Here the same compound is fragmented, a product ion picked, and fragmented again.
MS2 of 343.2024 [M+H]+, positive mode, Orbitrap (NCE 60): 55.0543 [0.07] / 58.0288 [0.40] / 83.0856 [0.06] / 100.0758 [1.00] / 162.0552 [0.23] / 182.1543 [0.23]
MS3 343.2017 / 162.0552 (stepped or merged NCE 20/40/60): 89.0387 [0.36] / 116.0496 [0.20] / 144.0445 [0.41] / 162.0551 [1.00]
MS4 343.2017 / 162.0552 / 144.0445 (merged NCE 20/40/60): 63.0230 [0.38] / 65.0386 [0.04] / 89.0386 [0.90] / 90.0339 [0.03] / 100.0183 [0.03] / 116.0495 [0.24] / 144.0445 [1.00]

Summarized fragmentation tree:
C20H27N2O3+, minus C11H19NO gives C9H8NO2+, minus H2O gives C9H6NO+
Q: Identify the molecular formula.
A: C20H26N2O3
Q: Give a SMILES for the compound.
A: CN(C(=O)CCCOc1ccc2[nH]c(=O)ccc2c1)C1CCCCC1
Q: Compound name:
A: cilostamide
